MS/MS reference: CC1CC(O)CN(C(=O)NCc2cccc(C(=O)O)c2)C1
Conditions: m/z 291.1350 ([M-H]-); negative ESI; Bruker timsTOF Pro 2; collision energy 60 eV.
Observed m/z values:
over 30%: 70.030 [C3H4NO-], 77.040 [C6H5-], 78.035 [C5H4N-], 92.050 [C6H6N-], 94.030 [C5H4NO-], 94.066 [C6H8N-], 96.045 [C5H6NO-], 110.061 [C6H8NO-] | 5 to 30%: 96.082 [C6H10N-], 102.035 [C7H4N-], 110.074 [C7H10O-], 112.075 [C6H10NO-]
